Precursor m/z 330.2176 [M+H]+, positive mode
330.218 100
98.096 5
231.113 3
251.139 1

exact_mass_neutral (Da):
329.2103
Molecular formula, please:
C19H27N3O2
Candidate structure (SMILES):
c1(C(=O)N2CCCCCC2)cncc(C(=O)N2CCCCCC2)c1
Annotated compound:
1-[5-(azepane-1-carbonyl)pyridine-3-carbonyl]azepane
Which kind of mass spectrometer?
Orbitrap ID-X
CE:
20% (normalized)
